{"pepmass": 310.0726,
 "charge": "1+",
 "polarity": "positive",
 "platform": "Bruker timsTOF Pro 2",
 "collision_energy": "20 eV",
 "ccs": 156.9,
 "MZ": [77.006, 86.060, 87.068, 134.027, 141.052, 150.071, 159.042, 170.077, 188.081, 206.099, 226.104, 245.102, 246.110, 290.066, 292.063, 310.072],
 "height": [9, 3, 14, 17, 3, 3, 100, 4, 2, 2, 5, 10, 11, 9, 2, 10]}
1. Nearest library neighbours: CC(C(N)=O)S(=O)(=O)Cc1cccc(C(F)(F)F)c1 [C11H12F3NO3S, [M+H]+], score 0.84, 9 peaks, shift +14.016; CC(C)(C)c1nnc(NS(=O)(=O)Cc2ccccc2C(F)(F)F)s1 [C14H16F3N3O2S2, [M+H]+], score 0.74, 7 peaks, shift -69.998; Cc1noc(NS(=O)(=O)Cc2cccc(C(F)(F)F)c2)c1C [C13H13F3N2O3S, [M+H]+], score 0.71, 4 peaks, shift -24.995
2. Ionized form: [M+H]+
3. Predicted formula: C12H14F3NO3S
4. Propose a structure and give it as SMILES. CNC(=O)C(C)S(=O)(=O)Cc1cccc(C(F)(F)F)c1
